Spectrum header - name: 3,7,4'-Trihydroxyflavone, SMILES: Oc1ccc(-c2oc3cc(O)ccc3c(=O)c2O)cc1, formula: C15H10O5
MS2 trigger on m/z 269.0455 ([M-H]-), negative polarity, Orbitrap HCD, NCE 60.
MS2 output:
x 41.0030; i 11 / x 91.0187; i 47 / x 92.0266; i 42 / x 93.0344; i 100 / x 108.0216; i 12 / x 121.0293; i 25 / x 123.0450; i 25 / x 135.0087; i 14 / x 167.0503; i 18 / x 169.0658; i 22 / x 171.0455; i 10 / x 195.0448; i 45 / x 196.0527; i 13 / x 211.0399; i 59 / x 213.0555; i 18 / x 223.0397; i 57 / x 224.0475; i 26 / x 239.0347; i 34 / x 251.0344; i 16 / x 269.0449; i 21
